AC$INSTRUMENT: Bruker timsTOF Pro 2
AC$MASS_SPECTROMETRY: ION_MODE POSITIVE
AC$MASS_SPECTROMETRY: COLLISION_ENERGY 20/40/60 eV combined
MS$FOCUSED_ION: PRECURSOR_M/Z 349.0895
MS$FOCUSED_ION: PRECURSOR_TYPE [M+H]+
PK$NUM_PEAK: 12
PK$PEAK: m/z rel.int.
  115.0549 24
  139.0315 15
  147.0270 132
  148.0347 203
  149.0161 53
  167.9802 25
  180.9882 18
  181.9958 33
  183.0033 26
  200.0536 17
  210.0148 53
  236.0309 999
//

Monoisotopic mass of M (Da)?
348.0812
Formula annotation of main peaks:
236.0309 C12H11ClNS+, 210.0148 C10H9ClNS+
To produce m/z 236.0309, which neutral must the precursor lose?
C4H7N3O
What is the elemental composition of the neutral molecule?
C16H17ClN4OS
Groups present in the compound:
secondary amine; benzene ring; thiazole; aryl chloride
Translate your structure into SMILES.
c1(CNC(C)c2nc(-c3ccc(Cl)cc3)c(C)s2)noc(C)n1
